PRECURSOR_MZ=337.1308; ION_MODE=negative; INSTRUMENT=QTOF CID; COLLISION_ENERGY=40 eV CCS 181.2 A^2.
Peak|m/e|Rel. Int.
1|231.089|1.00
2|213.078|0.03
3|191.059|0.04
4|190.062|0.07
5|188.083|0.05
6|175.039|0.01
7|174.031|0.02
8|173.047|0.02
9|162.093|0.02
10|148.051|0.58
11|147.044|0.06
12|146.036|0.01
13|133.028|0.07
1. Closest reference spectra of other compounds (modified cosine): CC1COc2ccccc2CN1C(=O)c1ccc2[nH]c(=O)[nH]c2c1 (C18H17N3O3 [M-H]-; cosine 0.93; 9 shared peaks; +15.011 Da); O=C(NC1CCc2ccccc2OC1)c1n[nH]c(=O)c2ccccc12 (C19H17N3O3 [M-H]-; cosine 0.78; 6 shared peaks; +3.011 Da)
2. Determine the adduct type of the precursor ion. [M-H]-
3. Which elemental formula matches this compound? C18H18N4O3
4. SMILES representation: CC1COc2ccccc2CN1C(=O)c1cnc2c(cnn2C)c1O
